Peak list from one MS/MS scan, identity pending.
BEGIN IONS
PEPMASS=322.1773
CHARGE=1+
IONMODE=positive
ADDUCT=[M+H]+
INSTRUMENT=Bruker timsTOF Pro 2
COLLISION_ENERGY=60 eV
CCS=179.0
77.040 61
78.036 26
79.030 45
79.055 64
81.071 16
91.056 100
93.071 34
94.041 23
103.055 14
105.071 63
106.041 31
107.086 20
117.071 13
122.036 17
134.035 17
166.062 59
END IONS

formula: C16H23N3O4
name: methyl 6-[({1-hydroxy-8-oxaspiro[4.5]decan-2-yl}methyl)amino]pyridazine-3-carboxylate
smiles: COC(=O)c1ccc(NCC2CCC3(CCOCC3)C2O)nn1
